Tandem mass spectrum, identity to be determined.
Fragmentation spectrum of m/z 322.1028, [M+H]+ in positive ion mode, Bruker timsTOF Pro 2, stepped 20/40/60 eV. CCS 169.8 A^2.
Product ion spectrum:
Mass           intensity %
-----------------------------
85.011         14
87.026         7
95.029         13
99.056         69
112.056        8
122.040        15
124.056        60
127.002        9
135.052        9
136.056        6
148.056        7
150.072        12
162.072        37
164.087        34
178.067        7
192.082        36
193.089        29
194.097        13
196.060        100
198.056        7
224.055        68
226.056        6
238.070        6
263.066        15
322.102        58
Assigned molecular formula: C15H16FN3O2S. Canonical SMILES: Cc1nc(CSC2CCCN(c3cccc(F)c3)C2=O)no1.
